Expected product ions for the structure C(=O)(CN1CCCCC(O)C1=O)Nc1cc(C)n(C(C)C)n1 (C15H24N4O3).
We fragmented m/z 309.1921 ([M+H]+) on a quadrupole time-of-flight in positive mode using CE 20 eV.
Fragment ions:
114.092=9.4% (C6H12NO+); 140.119=7.4% (C7H14N3+); 142.087=35.2% (C7H12NO2+); 170.082=100.0% (C8H12NO3+); 291.182=21.5% (C15H23N4O2+); 309.193=16.3% (C15H25N4O3+)
CCS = 177.3
